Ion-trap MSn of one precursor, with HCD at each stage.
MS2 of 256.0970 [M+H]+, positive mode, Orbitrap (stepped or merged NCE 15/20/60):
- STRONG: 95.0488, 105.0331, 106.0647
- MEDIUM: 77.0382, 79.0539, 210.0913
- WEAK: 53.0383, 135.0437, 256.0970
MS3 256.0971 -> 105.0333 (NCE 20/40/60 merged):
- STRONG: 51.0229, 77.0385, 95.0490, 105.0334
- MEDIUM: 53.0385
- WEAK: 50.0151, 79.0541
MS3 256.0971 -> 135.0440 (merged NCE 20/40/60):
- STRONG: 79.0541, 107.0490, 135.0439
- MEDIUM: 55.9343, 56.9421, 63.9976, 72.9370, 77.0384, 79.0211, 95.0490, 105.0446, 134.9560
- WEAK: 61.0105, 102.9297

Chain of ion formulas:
C15H14NO3+ -(C8H9NO2)-> C7H5O+
C15H14NO3+ -(C7H7NO)-> C8H7O2+
1. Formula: C15H13NO3
2. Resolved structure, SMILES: O=C(NC(C(=O)O)c1ccccc1)c1ccccc1
